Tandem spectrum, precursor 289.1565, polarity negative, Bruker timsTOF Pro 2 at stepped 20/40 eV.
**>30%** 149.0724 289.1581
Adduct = [M-H]-
Formula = C16H22N2O3
Fragments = 149.0724 C8H9N2O-
Smiles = CCc1ccnc(C(=O)NC2(CC(=O)O)CCCCC2)c1
